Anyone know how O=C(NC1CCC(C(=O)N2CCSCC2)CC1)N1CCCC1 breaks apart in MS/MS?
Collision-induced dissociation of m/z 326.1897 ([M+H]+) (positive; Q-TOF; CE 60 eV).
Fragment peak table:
mz,intensity,formula
72.082,14,C4H10N+
76.022,8,C2H6NS+
77.039,5,C6H5+
79.055,35,C6H7+
81.070,100,C6H9+
98.061,30,C5H8NO+
104.053,45,C4H10NS+
130.032,4,C5H8NOS+
